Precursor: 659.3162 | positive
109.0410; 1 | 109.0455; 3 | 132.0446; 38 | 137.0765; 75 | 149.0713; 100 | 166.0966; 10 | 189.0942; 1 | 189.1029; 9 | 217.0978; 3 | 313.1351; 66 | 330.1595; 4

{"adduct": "[2M+H]+", "formula": "C18H20FN3O2", "smiles": "N(C(N)=O)c1cccc(CNC(=O)C(C)(C)c2ccccc2F)c1", "instrument": "Bruker timsTOF Pro 2", "collision_energy": "60 eV", "ccs": "251.8"}
